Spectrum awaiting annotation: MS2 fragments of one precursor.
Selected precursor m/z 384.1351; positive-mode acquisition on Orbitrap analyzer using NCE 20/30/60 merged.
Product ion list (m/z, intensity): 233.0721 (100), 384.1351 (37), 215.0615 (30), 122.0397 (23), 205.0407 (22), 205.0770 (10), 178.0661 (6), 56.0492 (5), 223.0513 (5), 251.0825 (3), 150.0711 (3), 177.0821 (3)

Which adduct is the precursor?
[M+H]+
Composition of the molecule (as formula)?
C20H18FN3O4
Which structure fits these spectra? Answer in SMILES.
CCOc1cn(-c2ccc(F)cc2)nc1C(=O)Nc1ccc2c(c1)OCCO2
